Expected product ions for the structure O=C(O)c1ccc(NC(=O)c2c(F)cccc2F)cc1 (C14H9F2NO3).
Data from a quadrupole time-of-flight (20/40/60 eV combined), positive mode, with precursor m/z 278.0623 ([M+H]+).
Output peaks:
(113.0202;0.31) <C6H3F2+>, (141.0151;1.00) <C7H3F2O+>, (234.0736;0.13) <C13H10F2NO+>, (260.0519;0.06) <C14H8F2NO2+>, (278.0630;0.44) <C14H10F2NO3+>
